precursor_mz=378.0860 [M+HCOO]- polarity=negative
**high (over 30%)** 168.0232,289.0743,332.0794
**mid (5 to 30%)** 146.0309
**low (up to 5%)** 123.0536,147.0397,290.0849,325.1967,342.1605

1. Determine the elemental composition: C16H16ClN3O3
2. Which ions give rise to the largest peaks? 332.0794 C16H15ClN3O3-, 289.0743 C15H14ClN2O2-
3. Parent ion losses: CH2O2 (formic acid from the adduct) to 332.0794
4. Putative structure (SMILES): COc1ccncc1CNC(=O)NC1COc2cccc(Cl)c21
5. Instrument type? Bruker timsTOF Pro 2
6. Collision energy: 20 eV
7. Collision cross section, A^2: 185.1
